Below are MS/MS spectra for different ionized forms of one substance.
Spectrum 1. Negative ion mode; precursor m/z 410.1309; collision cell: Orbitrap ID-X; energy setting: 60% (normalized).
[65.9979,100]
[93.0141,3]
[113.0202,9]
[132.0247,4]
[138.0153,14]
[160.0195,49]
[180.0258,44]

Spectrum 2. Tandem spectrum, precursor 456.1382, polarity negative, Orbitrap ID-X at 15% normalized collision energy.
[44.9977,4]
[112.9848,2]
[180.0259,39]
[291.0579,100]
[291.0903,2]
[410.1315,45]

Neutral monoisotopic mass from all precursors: 411.1382 from 410.1309 as [M-H]-, 411.1400 from 456.1382 as [M+HCOO]-.
Question: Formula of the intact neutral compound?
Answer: C22H19F2N3O3
Question: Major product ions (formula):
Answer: from the [M-H]- precursor, 132.0247 C8H3FN-, 113.0202 C6H3F2-, 93.0141 C6H2F-, 65.9979 C3NO-
Question: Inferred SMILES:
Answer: Cc1ccc(N2CC(C(=O)NCc3cc(-c4ccc(F)cc4F)on3)CC2=O)cc1
